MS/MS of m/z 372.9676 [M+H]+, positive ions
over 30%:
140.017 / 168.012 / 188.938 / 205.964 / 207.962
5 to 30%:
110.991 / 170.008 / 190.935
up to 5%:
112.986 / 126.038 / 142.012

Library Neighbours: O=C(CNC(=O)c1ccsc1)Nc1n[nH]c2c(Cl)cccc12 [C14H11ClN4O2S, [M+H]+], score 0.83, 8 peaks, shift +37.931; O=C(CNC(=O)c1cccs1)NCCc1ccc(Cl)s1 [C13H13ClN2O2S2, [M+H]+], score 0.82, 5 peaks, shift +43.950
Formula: C13H13BrN2O2S2
Rdbe: 8
Smiles: O=C(CNC(=O)c1cccs1)NCCc1ccc(Br)s1
Instrument: Bruker timsTOF Pro 2
Collision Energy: 20 eV
Ccs: 173.2
